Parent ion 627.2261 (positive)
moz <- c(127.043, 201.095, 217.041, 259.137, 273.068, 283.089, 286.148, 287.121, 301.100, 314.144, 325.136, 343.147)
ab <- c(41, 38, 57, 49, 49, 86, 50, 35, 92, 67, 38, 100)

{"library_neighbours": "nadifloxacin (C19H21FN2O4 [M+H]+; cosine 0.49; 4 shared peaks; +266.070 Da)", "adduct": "[M+H]+", "formula": "C31H32F2N4O8", "smiles": "CC(=O)NCC1CN(c2ccc(OCC3(O)CCN(c4cc5c(cc4F)c(=O)c(C(=O)O)cn5C4CC4)CC3)c(F)c2)C(=O)O1", "instrument": "Orbitrap ID-X", "collision_energy": "NCE 60%"}
